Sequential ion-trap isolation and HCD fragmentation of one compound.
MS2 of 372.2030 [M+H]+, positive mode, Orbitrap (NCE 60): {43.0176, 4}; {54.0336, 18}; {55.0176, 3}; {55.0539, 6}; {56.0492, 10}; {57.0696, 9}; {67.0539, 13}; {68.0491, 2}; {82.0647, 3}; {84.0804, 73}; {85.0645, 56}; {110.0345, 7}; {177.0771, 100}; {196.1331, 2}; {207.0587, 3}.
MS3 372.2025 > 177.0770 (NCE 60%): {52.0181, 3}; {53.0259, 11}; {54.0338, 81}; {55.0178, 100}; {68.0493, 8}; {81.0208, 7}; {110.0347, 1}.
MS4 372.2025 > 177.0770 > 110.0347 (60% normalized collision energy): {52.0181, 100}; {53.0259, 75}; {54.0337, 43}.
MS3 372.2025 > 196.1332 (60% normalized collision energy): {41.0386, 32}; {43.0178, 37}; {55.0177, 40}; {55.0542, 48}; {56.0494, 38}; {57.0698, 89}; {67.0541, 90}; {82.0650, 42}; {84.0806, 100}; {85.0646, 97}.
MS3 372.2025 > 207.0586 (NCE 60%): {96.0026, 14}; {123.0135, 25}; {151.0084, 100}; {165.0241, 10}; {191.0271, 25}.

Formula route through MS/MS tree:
C19H26N5O3+ -(C11H17NO2)-> C8H9N4O+
C19H26N5O3+ -(C8H8N4O)-> C11H18NO2+
formula	C19H25N5O3
smiles	O=C(C1CCCCO1)N1CCC(COc2ccc3nnc(C4CC4)n3n2)C1
name	3-[({3-cyclopropyl-[1,2,4]triazolo[4,3-b]pyridazin-6-yl}oxy)methyl]-1-(oxane-2-carbonyl)pyrrolidine
